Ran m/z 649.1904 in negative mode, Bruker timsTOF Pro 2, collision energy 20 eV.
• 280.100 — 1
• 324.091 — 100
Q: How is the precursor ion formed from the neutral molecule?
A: [2M-H]-
Q: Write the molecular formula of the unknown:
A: C15H19NO5S
Q: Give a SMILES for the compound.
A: CCS(=O)(=O)c1ccc(C(=O)N2CCCC(C(=O)O)C2)cc1
